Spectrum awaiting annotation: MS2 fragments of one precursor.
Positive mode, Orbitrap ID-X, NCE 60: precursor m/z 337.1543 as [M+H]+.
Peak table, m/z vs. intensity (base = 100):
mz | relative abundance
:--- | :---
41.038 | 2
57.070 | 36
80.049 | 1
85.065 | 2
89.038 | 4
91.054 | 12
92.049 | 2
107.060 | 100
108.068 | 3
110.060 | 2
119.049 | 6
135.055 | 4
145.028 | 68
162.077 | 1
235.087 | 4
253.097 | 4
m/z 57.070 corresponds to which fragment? C4H9+
Characteristic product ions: 57.070 = butyl cation
Proposed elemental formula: C20H20N2O3
Suggested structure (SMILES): CC(C)CC(=O)Nc1ccc(NC(=O)c2cc3ccccc3o2)cc1
Give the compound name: N-{4-[(3-methylbutanoyl)amino]phenyl}-1-benzofuran-2-carboxamide
